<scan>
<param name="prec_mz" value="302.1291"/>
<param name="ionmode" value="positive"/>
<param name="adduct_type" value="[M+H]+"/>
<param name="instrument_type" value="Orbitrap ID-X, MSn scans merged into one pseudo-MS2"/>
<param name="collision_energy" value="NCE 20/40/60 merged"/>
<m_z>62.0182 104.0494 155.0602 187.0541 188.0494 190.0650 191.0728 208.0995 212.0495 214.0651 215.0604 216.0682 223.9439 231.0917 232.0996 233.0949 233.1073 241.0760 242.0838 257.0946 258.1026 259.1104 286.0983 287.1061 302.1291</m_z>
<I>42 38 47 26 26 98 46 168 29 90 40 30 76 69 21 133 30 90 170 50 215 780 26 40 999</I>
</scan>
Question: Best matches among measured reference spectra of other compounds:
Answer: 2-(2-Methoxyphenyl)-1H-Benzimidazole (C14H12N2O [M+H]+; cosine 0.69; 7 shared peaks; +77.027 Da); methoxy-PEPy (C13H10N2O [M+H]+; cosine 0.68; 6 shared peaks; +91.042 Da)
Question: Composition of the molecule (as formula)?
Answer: C19H15N3O
Question: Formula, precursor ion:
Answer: C19H16N3O+
Question: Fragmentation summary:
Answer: 287.1061 C18H13N3O+; 258.1026 C17H12N3+; 242.0838 C17H10N2+; 241.0760 C17H9N2+; 231.0917 C16H11N2+
Question: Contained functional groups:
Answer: methoxy; nitrile; benzene ring; pyridine
Question: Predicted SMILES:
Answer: COc1cccc(-c2cc(-c3ccccc3)nc(N)c2C#N)c1
